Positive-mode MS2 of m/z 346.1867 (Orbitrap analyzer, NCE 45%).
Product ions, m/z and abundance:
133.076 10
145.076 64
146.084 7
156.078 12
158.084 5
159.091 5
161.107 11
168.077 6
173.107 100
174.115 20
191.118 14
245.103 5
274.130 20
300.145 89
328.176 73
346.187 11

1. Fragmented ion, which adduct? [M+H]+
2. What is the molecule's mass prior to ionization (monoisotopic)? 345.1801
3. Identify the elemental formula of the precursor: C17H24N5O3+
4. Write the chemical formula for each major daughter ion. 328.176 C17H22N5O2+; 300.145 C15H18N5O2+; 173.107 C11H13N2+
5. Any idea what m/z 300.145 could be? C15H18N5O2+
6. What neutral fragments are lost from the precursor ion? H2O (water) to 328.176
7. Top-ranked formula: C17H23N5O3
8. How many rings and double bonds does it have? 9
9. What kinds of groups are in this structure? alcohol, methoxy, aniline nitrogen, pyridine, piperidine, pyrimidine
10. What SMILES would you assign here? N1(c2cc(CNc3nc(OC)cc(OC)n3)ccn2)CCCC(O)C1
